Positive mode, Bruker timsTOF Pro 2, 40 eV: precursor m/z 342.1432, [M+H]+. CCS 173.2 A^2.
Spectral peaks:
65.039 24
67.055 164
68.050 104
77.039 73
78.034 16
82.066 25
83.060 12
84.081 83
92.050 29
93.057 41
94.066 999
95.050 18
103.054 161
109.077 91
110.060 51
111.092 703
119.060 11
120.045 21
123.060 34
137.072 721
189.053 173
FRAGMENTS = 189.053 C9H8F3O+, 111.092 C6H11N2+, 109.077 C6H9N2+, 103.054 C8H7+, 94.066 C6H8N+, 84.081 C5H10N+, 68.050 C4H6N+, 67.055 C5H7+
DIAGNOSTIC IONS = 84.081 = tetrahydropyridinium (piperidine type), 77.039 = phenyl
FORMULA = C16H18F3N3O2
NAME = 4-cyano-N-{2-[4-(trifluoromethoxy)phenyl]ethyl}piperidine-1-carboxamide
SMILES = C1CC(C#N)CCN1C(=O)NCCc1ccc(OC(F)(F)F)cc1
